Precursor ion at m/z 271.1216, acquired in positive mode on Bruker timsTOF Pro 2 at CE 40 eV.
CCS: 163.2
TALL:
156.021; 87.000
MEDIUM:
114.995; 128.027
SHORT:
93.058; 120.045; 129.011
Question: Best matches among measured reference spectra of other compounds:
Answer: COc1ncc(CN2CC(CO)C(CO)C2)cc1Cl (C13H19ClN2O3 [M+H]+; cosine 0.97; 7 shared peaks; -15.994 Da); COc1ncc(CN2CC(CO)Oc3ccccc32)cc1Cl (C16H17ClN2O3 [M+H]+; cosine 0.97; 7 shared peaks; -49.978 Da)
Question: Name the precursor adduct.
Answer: [M+H]+
Question: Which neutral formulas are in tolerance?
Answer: C11H18N4O2S (-2.7 ppm), C13H19ClN2O2 (+3.0 ppm), C11H15FN4O3 (+5.6 ppm), C8H20Cl2N6 (+6.2 ppm), C8H19FN4O3S (-6.9 ppm); 24 CHNOPSFCl formulas within 10 ppm
Question: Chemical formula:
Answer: C13H19ClN2O2
Question: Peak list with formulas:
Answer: 156.021 C7H7ClNO+; 128.027 C6H7ClN+
Question: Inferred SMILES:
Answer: C(c1cnc(OC)c(Cl)c1)N1CCC(O)CC1C
